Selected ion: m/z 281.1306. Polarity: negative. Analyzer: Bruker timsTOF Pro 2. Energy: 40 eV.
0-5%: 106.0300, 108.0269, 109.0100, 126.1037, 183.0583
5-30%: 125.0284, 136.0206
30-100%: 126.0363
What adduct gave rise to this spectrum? [M-H]-
Neutral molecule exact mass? 282.1380
Formulas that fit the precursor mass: C14H19FN2O3 (-0.3 ppm), C12H21F3N2S (+0.4 ppm), C14H22ClF3 (+5.9 ppm), C14H19F5 (-10.0 ppm); 23 CHNOPSFCl formulas within 10 ppm
Deduce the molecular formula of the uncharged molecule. C14H19FN2O3
Annotate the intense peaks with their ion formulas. 136.0206 C7H3FNO-, 126.0363 C6H5FNO-, 125.0284 C6H4FNO-
Connectivity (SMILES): CC(C)CCC(=O)NCC(=O)Nc1cc(F)ccc1O
